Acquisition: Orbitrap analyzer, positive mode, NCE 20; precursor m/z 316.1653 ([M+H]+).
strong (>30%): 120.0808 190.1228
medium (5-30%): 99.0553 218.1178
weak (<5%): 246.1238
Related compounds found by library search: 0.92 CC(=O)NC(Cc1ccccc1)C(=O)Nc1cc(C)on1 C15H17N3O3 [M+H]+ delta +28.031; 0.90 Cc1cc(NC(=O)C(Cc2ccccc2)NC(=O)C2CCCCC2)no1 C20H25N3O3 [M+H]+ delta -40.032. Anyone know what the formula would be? C17H21N3O3. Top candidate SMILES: c1(NC(=O)C(Cc2ccccc2)NC(=O)C(C)C)cc(C)on1.
